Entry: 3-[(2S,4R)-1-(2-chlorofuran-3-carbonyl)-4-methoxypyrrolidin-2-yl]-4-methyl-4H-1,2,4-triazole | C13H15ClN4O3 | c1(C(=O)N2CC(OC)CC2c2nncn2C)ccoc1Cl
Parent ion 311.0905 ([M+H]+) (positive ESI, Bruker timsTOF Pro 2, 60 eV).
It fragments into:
> 30 %: 128.974
5–30 %: 86.964,72.985,100.980
≤ 5 %: 84.057
